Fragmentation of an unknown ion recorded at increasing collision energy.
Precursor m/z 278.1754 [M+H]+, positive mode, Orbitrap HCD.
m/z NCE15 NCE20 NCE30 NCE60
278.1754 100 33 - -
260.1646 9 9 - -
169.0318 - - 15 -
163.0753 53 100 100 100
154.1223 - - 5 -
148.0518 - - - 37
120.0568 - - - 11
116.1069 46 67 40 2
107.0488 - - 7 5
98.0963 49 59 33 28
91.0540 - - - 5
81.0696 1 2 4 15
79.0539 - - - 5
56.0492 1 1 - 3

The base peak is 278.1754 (C16H24NO3+) when the collision energy is low and 163.0753 (C10H11O2+) when it is high.
1. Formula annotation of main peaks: 163.0753 C10H11O2+, 148.0518 C9H8O2+, 120.0568 C8H8O+, 116.1069 C6H14NO+, 98.0963 C6H12N+, 81.0696 C6H9+
2. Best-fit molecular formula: C16H23NO3
3. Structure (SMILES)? CC(C)c1ccc(C(=O)NC2CCCCC2O)c(O)c1
